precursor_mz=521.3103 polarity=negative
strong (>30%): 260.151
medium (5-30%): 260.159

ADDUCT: [2M-H]-
NEUTRAL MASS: 261.1590
FORMULA: C13H19N5O
INSTRUMENT: Bruker timsTOF Pro 2
COLLISION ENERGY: 20 eV
CCS: 230.1
